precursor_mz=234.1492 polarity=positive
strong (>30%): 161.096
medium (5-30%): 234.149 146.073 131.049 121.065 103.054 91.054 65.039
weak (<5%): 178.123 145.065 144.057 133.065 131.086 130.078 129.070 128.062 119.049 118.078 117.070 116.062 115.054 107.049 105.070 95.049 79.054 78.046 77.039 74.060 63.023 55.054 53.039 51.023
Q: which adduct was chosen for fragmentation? [M+H]+
Neutral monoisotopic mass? 233.1416
Elemental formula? C14H19NO2
Elemental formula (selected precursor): C14H20NO2+
Product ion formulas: 161.096 C11H13O+, 146.073 C10H10O+, 121.065 C8H9O+, 103.054 C8H7+, 91.054 C7H7+
Going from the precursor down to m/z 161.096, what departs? C3H7NO
So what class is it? Benzenoids > Tetralins
Structure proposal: CCC(=O)NC1CCc2cccc(OC)c2C1
What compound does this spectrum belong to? 8-M-PDOT
Instrument: Orbitrap ID-X, MSn scans merged into one pseudo-MS2
Collision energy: NCE 15/20/40/60 merged
